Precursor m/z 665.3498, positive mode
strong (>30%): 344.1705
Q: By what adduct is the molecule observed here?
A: [2M+Na]+
Q: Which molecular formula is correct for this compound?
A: C15H23N5O3
Q: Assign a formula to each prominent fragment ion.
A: 344.1705 C15H23N5NaO3+
Q: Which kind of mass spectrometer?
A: Bruker timsTOF Pro 2
Q: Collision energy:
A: 20/40/60 eV combined
Q: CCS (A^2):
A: 239.6
